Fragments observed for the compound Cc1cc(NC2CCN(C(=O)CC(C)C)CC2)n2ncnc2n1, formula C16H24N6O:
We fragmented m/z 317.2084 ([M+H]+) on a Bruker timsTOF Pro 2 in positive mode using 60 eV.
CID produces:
0-5%:
82.041,162.079
5-30%:
108.056
30-100%:
84.081,109.051,150.078
